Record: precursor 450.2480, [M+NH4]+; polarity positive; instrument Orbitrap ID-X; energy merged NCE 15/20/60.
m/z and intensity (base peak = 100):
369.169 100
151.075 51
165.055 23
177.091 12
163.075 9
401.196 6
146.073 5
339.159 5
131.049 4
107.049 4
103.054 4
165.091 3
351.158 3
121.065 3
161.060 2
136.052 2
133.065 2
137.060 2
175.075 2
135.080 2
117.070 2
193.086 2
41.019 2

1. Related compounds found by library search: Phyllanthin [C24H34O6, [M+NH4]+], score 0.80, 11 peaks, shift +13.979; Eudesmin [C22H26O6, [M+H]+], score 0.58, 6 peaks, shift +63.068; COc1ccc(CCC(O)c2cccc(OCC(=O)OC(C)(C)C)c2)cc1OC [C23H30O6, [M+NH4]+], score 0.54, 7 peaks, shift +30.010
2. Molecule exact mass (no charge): 432.2148
3. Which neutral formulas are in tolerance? C24H32O7 (-1.5 ppm), C22H38Cl2N2S (+2.1 ppm), C15H34F2N6O2S2 (-2.5 ppm), C20H28N6O5 (+4.8 ppm); 68 CHNOPSFCl formulas within 5 ppm
4. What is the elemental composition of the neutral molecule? C24H32O7
5. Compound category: Dibenzylbutane lignans
6. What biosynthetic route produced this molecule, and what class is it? Shikimates and Phenylpropanoids; Lignans
7. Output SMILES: COCC(Cc1ccc(OC)c(OC)c1)C(COC)Cc1cc(OC)c2c(c1)OCO2
8. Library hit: Niranthin
